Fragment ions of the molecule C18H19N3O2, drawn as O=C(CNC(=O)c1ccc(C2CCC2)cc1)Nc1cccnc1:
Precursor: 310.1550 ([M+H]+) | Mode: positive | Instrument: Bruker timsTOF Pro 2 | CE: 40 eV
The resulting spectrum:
dominant [30-100%]	131.0497 [C9H7O+]; 159.0812 [C11H11O+]
intermediate [5-30%]	103.0546 [C8H7+]; 95.0606 [C5H7N2+]
minor [0-5%]	107.0607 [C6H7N2+]
Ion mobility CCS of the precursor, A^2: 187.1
